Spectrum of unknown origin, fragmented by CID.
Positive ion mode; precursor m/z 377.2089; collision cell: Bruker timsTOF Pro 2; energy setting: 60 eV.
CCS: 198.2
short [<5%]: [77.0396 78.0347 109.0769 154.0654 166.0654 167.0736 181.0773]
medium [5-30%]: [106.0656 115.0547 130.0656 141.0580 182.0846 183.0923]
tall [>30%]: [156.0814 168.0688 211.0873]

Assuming [M+H]+, what neutral mass results? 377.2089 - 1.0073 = 376.2016 Da.
Exam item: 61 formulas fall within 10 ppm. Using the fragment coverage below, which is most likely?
C21H24N6O +1.2 ppm, 95%
C18H25FN6O2 -1.8 ppm, 97%
C21H32N2S2 +2.5 ppm, 74%
C19H29N4O2P -3.2 ppm, 98%
C20H28N2O5 +4.8 ppm, 74%
Candidate C21H24N6O preferred (+1.2 ppm, RDBE 13); candidates such as C19H29N4O2P achieve the same coverage only with more heteroatom kinds.
Identify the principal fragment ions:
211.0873 C13H11N2O+, loss of C8H14N4
183.0923 C12H11N2+, loss of C9H14N4O
182.0846 C12H10N2+, loss of C9H15N4O
168.0688 C11H8N2+, loss of C10H17N4O
106.0656 C7H8N+, loss of C14H17N5O
Explained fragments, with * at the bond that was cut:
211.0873 *C(=O)c1ccc(N(C)c2ccccc2)nc1
183.0923 *c1ccc(N(C)c2ccccc2)nc1
182.0846 *c1ccc(N(C)c2ccccc2)nc1
168.0688 *c1ccc(N(*)c2ccccc2)nc1
The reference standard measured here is 5-[(3S,4R)-3-amino-4-(1-methyl-1H-imidazol-2-yl)pyrrolidine-1-carbonyl]-N-methyl-N-phenylpyridin-2-amine, C21H24N6O, CN(c1ccccc1)c1ccc(C(=O)N2CC(N)C(c3nccn3C)C2)cn1.
Note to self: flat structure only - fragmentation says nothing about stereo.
